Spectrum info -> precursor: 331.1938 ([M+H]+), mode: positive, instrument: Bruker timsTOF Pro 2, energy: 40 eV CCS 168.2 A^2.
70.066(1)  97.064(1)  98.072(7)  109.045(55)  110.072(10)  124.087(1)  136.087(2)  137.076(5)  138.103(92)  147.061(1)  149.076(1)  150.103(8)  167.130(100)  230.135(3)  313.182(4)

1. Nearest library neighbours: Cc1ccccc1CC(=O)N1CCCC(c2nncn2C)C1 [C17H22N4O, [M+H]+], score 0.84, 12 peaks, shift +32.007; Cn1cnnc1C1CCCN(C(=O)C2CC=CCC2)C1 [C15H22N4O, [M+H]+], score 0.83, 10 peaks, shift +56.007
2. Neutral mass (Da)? 330.1856
3. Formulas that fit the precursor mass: C10H25ClF2N8 (+2.0 ppm), C8H24F2N10S (-2.7 ppm), C18H23FN4O (+2.8 ppm), C13H29F2N2O3P (-5.6 ppm), C15H27FN4OS (-7.4 ppm); 28 CHNOPSFCl formulas within 10 ppm
4. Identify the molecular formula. C18H23FN4O
5. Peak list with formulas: 167.130 C8H15N4+, 138.103 C7H12N3+, 110.072 C5H8N3+, 109.045 C7H6F+, 98.072 C4H8N3+
6. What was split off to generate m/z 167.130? C10H9FO
7. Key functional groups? amide; benzene ring; piperidine; aryl fluoride
8. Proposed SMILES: CC(Cc1cccc(F)c1)C(=O)N1CCCC(c2nncn2C)C1
